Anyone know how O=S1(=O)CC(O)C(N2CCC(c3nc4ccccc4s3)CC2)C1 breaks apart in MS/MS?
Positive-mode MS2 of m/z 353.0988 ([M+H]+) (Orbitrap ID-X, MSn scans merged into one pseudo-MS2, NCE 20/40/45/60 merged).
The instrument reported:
Ion m/z | 108.081 | 121.089 | 173.030 | 186.037 | 202.069 | 216.069 | 245.111 | 353.099
INTENSITY | 166 | 255 | 197 | 212 | 1000 | 332 | 204 | 928
label | C7H10N+ | C8H11N+ | - | C11H8NS+ | C12H12NS+ | C9H14NO3S+ | C14H17N2S+ | C16H21N2O3S2+
